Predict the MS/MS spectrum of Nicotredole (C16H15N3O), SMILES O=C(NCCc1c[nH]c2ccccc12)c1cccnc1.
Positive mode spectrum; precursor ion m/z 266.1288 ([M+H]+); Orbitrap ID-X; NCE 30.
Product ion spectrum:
106.0286(7) C6H4NO+
123.0552(2) C6H7N2O+
135.0552(3) C7H7N2O+
144.0807(100) C10H10N+
